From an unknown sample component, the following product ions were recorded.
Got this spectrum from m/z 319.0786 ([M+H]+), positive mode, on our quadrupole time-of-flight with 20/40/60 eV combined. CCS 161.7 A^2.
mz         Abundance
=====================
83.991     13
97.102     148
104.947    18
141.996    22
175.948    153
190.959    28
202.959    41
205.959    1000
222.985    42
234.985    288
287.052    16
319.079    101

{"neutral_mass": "318.0708", "precursor_ion": "C12H19N2O4S2+", "fragments": "234.985 C6H7N2O4S2+, 222.985 C5H7N2O4S2+, 205.959 C5H4NO4S2+, 175.948 C4H2NO3S2+, 97.102 C7H13+", "formula": "C12H18N2O4S2", "rdbe": "5", "groups": "ester, methoxy, sulfonamide, pyrrolidine", "smiles": "CCC1C(C)CCN1S(=O)(=O)c1csnc1C(=O)OC"}
